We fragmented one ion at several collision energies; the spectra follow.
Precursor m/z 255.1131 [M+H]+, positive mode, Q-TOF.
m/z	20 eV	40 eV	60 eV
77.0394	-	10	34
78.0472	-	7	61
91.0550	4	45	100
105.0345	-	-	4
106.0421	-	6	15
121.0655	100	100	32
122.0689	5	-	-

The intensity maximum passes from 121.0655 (C8H9O+) at low energy to 91.0550 (C7H7+) at high energy.
Fragments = 121.0655 C8H9O+, 106.0421 C7H6O+, 91.0550 C7H7+, 78.0472 C6H6+, 77.0394 C6H5+
Formula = C15H14N2O2
Smiles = COc1cccc(Cn2ccc(C)c(C#N)c2=O)c1
